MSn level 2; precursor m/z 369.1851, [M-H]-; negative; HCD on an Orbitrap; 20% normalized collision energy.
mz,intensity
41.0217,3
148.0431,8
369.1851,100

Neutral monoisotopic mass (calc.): 370.1926
Formula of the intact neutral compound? C18H30N2O4S
Key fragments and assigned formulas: 148.0431 C5H10NO2S-
Molecular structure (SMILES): O=S(=O)(CC1CCC1)NC(=O)C1CCC(NC(=O)C2CCCC2)CC1
